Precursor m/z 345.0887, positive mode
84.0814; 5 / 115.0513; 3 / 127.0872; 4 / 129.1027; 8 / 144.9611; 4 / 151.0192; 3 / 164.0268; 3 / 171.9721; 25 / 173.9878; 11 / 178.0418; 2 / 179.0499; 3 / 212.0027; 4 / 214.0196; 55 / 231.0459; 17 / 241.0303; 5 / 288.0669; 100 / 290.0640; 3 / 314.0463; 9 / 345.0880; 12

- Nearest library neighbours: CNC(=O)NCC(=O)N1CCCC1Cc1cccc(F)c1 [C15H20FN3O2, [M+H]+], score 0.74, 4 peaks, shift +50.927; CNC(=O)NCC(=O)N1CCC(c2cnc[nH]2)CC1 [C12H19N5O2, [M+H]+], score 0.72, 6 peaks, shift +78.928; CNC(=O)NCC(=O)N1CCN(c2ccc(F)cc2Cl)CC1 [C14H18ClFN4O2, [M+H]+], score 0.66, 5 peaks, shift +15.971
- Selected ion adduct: [M+H]+
- Formula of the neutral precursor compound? C14H18Cl2N4O2
- For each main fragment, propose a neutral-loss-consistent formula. 288.0669 C12H16Cl2N3O+, 214.0196 C10H10Cl2N+, 171.9721 C7H4Cl2N+
- Report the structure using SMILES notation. CNC(=O)NCC(=O)NC1CCN(c2ccc(Cl)cc2Cl)C1
- Which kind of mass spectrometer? Bruker timsTOF Pro 2
- Collision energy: stepped 20/40/60 eV
- Collision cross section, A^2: 178.2
